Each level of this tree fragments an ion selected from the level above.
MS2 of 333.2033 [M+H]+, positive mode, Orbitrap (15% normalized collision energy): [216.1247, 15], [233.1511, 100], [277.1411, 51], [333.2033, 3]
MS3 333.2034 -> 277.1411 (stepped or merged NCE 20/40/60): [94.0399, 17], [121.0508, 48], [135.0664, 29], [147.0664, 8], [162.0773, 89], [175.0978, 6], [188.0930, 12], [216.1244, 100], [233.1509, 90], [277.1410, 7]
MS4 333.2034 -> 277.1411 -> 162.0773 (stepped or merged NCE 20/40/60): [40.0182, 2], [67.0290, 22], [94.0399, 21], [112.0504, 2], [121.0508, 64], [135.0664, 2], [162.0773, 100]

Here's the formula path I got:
C16H25N6O2+ -(C4H8)-> C12H17N6O2+ -(C5H9NO2)-> C7H8N5+
FORMULA: C16H24N6O2
SMILES: C1CN(c2nccn3c(C)nnc23)CCC1NC(=O)OC(C)(C)C
NAME: tert-butyl n-(1-{3-methyl-[1,2,4]triazolo[4,3-a]pyrazin-8-yl}piperidin-4-yl)carbamate
